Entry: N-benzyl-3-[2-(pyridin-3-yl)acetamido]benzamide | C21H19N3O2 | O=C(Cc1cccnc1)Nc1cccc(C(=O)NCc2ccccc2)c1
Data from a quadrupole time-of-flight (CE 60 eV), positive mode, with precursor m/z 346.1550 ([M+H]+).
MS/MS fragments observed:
high: 91.055 [C7H7+] | mid: 65.039, 92.050 [C6H6N+], 93.058 [C6H7N+], 120.045 [C7H6NO+], 129.071, 156.081 | low: 166.065, 167.073, 183.092 [C12H11N2+], 184.076, 211.086 [C13H11N2O+]
CCS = 181.3
